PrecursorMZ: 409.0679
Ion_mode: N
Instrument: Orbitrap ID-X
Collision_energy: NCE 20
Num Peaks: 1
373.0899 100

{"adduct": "[M+Cl]-", "formula": "C18H13F3N4O2", "smiles": "c1cc(Nc2cc(-c3cccc(C(N)=O)c3)ncn2)ccc1OC(F)(F)F", "name": "GNF-2"}
